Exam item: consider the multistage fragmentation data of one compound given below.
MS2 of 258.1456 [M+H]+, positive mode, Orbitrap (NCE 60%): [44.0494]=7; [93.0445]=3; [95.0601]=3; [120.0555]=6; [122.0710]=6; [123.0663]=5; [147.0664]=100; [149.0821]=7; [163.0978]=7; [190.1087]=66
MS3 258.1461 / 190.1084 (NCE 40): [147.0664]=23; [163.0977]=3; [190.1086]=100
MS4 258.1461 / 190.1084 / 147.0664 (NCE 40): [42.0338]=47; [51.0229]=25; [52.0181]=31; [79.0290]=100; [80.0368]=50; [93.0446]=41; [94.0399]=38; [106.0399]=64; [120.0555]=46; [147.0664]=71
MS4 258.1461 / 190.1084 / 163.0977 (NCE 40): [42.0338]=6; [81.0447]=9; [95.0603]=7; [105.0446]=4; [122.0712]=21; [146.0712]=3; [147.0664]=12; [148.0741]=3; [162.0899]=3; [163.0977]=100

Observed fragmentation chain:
C12H16N7+, minus C3H4N2 gives C9H12N5+, minus C2H5N gives C7H7N4+
C12H16N7+, minus C3H4N2 gives C9H12N5+, minus CHN gives C8H11N4+
{"formula": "C12H15N7", "smiles": "Cc1nc(NCCn2cccn2)c2cnn(C)c2n1"}
